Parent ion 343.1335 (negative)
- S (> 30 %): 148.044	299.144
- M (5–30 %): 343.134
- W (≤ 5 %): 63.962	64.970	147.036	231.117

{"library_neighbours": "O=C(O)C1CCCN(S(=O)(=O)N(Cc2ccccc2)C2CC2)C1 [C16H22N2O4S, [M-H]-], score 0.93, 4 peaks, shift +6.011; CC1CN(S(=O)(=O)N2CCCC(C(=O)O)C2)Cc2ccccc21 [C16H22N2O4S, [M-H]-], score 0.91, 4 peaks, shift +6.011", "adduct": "[M-H]-", "formula": "C15H24N2O5S", "fragments": "299.144 C14H23N2O3S-, 231.117 C10H19N2O2S-, 148.044 C5H10NO2S-", "smiles": "O=C(O)C1(C(=O)N2CCCC(S(=O)(=O)NC3CCCC3)C2)CC1", "instrument": "Bruker timsTOF Pro 2", "collision_energy": "20/40/60 eV combined", "ccs": "175.7"}
